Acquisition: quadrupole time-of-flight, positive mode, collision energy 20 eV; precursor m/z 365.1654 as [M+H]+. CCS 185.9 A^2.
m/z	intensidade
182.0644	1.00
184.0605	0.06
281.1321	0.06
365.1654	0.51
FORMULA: C17H24N4O3S
FRAGMENTS: 281.1321 C14H21N2O2S+, 182.0644 C9H12NOS+
GROUPS: amide, methoxy, pyrrolidine, thiazole
SMILES: C1C(OC)CC(c2nnc(C)o2)N1C(=O)c1sc(CC(C)C)nc1C
